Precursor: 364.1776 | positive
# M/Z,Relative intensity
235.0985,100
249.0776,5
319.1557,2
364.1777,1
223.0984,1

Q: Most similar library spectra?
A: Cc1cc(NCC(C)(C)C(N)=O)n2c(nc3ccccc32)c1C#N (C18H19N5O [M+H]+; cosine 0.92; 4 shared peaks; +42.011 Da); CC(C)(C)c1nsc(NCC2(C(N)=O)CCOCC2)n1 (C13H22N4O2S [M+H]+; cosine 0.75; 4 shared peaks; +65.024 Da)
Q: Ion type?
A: [M+H]+
Q: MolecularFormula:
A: C20H21N5O2
Q: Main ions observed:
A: 235.0985 C14H11N4+
Q: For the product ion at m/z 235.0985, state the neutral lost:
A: C6H11NO2
Q: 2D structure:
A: c1ccc2c(c1)nc1c(C#N)c(C)cc(NCC3(C(N)=O)CCOCC3)n12
Q: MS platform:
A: Bruker timsTOF Pro 2
Q: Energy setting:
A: 40 eV
Q: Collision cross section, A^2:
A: 190.7
